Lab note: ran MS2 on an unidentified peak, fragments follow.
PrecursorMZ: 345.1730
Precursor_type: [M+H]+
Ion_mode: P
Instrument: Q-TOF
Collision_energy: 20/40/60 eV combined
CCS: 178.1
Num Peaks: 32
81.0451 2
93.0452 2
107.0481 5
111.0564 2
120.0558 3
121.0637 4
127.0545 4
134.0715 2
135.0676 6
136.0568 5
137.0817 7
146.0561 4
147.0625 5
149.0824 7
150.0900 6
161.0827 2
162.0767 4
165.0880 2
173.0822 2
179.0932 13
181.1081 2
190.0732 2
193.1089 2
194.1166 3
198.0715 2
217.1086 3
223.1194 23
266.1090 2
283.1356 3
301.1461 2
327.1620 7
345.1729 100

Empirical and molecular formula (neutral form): C18H21FN4O2. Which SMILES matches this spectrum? OC1CC(c2cccc(F)c2)N(c2ccnc(N3CCOCC3)n2)C1.
